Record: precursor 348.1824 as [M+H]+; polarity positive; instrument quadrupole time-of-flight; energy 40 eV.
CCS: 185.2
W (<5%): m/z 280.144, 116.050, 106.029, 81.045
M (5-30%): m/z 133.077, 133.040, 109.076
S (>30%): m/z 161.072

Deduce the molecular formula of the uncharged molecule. C20H21N5O. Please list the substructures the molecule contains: amide, aniline nitrogen, benzene ring, pyridine, pyrazole. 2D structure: O=C(c1cccnc1NCCCn1cccn1)N1CCc2ccccc21. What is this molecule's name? 3-(2,3-dihydro-1H-indole-1-carbonyl)-N-[3-(1H-pyrazol-1-yl)propyl]pyridin-2-amine.
